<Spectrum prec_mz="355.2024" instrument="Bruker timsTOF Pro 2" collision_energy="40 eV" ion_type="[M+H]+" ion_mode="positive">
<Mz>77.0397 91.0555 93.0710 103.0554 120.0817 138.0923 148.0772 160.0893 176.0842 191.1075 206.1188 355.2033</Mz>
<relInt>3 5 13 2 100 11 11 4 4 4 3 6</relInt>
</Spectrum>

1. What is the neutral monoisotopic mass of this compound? 354.1943
2. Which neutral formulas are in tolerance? C14H26N8OS (+0.3 ppm), C21H26N2O3 (+2.2 ppm), C19H31O4P (-2.5 ppm), C11H24F6N6 (-4.3 ppm), C16H32FO5P (-5.7 ppm); 44 CHNOPSFCl formulas within 10 ppm
3. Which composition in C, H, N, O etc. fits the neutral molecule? C21H26N2O3
4. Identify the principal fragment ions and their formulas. 191.1075 C12H15O2+; 176.0842 C11H12O2+; 160.0893 C11H12O+; 148.0772 C9H10NO+; 120.0817 C8H10N+; 93.0710 C7H9+; 91.0555 C7H7+; 77.0397 C6H5+
5. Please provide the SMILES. COc1cc2c(cc1OC)CCN(C(=O)c1ccc(C(C)C)cn1)CC2
